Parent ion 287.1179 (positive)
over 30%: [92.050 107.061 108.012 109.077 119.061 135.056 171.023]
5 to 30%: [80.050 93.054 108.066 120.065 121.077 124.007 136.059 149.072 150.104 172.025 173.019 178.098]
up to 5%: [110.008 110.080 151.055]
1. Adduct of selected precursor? [M+H]+
2. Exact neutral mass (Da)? 286.1100
3. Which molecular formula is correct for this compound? C11H18N4O3S
4. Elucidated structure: Cc1ccc(NC(=O)CN(C)S(=O)(=O)N(C)C)nc1
5. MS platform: Bruker timsTOF Pro 2
6. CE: 40 eV
7. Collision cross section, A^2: 161.3
